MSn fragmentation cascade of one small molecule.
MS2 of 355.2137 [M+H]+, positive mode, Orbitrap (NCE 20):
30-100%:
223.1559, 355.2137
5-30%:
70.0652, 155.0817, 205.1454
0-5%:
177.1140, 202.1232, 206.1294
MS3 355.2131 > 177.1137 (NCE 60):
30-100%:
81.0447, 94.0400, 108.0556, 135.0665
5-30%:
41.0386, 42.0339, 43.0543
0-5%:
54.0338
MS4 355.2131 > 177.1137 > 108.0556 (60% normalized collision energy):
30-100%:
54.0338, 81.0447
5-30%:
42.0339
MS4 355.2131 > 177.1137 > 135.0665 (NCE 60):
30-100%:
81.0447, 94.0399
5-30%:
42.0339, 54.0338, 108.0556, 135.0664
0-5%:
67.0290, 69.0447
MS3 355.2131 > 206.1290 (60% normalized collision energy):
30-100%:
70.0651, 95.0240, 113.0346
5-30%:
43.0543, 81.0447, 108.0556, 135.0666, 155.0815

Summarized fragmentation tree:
C20H27N4O2+ -(C11H14O2)-> C9H13N4+ -(C4H7N)-> C5H6N3+
C20H27N4O2+ -(C11H14O2)-> C9H13N4+ -(C3H6)-> C6H7N4+
C20H27N4O2+ -(C9H11NO)-> C11H16N3O+
{"formula": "C20H26N4O2", "name": "N-[1-(3-phenylpropanoyl)pyrrolidin-3-yl]-1-(propan-2-yl)-1H-imidazole-4-carboxamide", "smiles": "CC(C)n1cnc(C(=O)NC2CCN(C(=O)CCc3ccccc3)C2)c1"}
